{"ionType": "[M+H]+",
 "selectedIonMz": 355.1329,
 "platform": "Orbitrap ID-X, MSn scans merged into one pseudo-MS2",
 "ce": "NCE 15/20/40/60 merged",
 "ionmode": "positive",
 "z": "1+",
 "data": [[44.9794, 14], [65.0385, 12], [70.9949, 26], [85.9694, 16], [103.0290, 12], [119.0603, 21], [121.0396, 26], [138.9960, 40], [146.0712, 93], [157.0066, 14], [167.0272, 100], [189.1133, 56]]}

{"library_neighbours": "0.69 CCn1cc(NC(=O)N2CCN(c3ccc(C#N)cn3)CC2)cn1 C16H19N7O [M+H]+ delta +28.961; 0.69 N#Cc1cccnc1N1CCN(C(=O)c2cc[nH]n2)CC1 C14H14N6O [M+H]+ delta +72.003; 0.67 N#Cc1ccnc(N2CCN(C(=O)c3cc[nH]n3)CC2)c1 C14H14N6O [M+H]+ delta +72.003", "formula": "C17H18N6OS", "smiles": "N#Cc1ccc(N2CCN(C(=O)Nc3nc(C4CC4)cs3)CC2)nc1"}
